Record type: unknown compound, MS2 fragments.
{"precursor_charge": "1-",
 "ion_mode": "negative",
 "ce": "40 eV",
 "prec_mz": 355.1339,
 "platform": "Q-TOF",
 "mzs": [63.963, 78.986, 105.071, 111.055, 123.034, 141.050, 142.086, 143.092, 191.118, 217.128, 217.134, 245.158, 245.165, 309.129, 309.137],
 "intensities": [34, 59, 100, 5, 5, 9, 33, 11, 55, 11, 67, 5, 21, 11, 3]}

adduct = [M+HCOO]-
neutral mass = 310.1351
precursor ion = C16H23N2O5S-
fragments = 245.165 C15H21N2O-, 191.118 C11H15N2O-, 111.055 C5H7N2O-, 105.071 C8H9-, 78.986 CH3O2S-, 63.963 O2S-
formula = C15H22N2O3S
rdbe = 6
groups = amide; sulfone; tertiary amine; benzene ring
smiles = CC(C(=O)NCCN1CCS(=O)(=O)CC1)c1ccccc1
